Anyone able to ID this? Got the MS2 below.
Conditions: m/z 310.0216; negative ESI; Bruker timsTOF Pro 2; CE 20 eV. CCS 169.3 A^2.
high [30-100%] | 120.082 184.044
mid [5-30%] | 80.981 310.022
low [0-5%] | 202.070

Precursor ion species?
[M-H]-
Parent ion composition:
C13H12NO4S2-
Which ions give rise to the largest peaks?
184.044 C8H10NO2S-, 120.082 C8H10N-, 80.981 C4HS-
The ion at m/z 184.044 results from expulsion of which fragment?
C5H2O2S
Q: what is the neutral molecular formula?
C13H13NO4S2
What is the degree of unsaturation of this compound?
8
Connectivity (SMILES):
Cc1ccc(NS(=O)(=O)c2cc(C(=O)O)cs2)cc1C
